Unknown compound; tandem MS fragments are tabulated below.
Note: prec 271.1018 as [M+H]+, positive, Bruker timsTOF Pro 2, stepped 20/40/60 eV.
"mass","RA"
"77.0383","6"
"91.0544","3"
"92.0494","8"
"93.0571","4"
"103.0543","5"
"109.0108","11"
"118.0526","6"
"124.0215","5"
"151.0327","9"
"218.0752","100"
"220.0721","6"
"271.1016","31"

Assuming [M+H]+, subtracting the adduct gives 271.1018 - 1.0073 = 270.0945 Da for the neutral.
We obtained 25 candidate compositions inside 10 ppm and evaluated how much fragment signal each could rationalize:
C11H15FN4OS -2.0 ppm, 96%
C14H14N4S +2.2 ppm, 96%
C8H16F2N4O2S -6.2 ppm, 67%
Candidate C14H14N4S preferred (+2.2 ppm, RDBE 10); candidates such as C11H15FN4OS achieve the same coverage only with more heteroatom kinds.
Explaining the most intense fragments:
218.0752 C11H12N3S+, loss of C3H3N
151.0327 C7H7N2S+, loss of C7H8N2
77.0383 C6H5+, loss of C8H10N4S; phenyl
Annotation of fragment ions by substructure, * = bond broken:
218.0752 *Sc1nc(C2CC2)n(-c2ccccc2)n1
77.0383 *c1ccccc1
On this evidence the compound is 3-[(5-cyclopropyl-1-phenyl-1H-1,2,4-triazol-3-yl)sulfanyl]propanenitrile (C14H14N4S), SMILES N#CCCSc1nc(C2CC2)n(-c2ccccc2)n1.
